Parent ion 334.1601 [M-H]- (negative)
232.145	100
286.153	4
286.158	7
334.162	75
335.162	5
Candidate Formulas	C25H21N (-0.1 ppm), C11H24F3N3O5 (+1.7 ppm), C17H25N3O2S (+1.9 ppm), C9H21F4N7O2 (-5.7 ppm), C19H23F2NO2 (-6.9 ppm); 36 CHNOPSFCl formulas within 10 ppm
Formula	C17H25N3O2S
Precursor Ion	C17H24N3O2S-
Fragments	232.145 C13H18N3O-
Groups	amide, tertiary amine, thioether, benzene ring, pyrrolidine
Smiles	CSC(C)C(=O)Nc1ccc(C(=O)NCCN2CCCC2)cc1
Name	4-[2-(methylsulfanyl)propanamido]-N-[2-(pyrrolidin-1-yl)ethyl]benzamide
Instrument	Bruker timsTOF Pro 2
Collision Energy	20 eV
Ccs	196.7
